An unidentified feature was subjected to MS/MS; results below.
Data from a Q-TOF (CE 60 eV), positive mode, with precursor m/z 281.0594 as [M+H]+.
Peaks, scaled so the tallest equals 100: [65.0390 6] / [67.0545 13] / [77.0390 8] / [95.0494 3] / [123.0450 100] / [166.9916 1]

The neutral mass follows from [M+H]+ as 281.0594 - 1.0073 = 280.0521 Da.
Of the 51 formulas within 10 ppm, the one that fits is C12H12N2O4S (+1.2 ppm, RDBE 8).
Identify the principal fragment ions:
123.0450 C7H7O2+, loss of C5H6N2O2S
77.0390 C6H5+, loss of C6H8N2O4S
67.0545 C5H7+, loss of C7H6N2O4S
65.0390 C5H5+, loss of C7H8N2O4S
Conclusion: 2-{[(3,5-dimethylfuran-2-yl)formamido]methyl}-1,3-thiazole-4-carboxylic acid, C12H12N2O4S, s1cc(C(=O)O)nc1CNC(=O)c1oc(C)cc1C.
